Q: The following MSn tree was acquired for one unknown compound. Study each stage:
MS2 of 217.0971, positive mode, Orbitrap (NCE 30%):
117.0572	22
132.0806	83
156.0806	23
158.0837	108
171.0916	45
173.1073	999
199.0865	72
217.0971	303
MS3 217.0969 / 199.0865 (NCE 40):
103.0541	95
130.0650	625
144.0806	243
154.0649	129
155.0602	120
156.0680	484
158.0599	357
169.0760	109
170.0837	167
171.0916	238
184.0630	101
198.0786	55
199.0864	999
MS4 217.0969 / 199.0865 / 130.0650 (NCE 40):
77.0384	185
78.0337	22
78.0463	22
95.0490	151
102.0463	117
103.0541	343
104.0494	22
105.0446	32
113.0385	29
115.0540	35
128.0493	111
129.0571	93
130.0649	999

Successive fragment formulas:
C12H13N2O2+, minus H2O gives C12H11N2O+
So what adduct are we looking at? [M+H]+. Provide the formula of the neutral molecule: C12H12N2O2. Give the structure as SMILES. Cc1cc(C(=O)O)c(C)n1-c1cccnc1.
